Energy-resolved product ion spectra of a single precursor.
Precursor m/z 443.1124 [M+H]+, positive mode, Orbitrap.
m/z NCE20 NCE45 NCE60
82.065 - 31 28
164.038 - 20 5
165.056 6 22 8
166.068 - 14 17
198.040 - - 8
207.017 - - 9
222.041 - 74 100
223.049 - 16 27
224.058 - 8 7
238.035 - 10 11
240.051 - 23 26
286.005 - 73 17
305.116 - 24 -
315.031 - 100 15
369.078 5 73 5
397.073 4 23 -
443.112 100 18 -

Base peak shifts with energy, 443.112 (C19H27N2O4S3+) first, then 222.041 (C11H12NS2+) at the top of the ramp.
1. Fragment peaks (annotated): 397.073 C17H21N2O3S3+, 369.078 C16H21N2O2S3+, 223.049 C11H13NS2+, 222.041 C11H12NS2+, 164.038 C5H10NO3S+, 82.065 C5H8N+
2. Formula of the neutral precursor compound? C19H26N2O4S3
3. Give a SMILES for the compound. CCOC(=O)C1CCN(S(=O)(=O)c2cc(-c3nc(C(C)(C)C)cs3)cs2)CC1
4. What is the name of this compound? ETHYL 1-{[4-(4-TERT-BUTYL-1,3-THIAZOL-2-YL)THIOPHEN-2-YL]SULFONYL}PIPERIDINE-4-CARBOXYLATE
